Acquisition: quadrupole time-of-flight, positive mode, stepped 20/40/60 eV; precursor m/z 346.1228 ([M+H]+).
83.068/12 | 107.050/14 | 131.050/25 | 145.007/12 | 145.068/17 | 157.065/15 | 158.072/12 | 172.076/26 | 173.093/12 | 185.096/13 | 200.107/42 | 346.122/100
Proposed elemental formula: C17H19N3O3S. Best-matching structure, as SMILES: Cn1nccc1S(=O)(=O)N1CCCC2(C=Cc3ccccc3O2)C1.
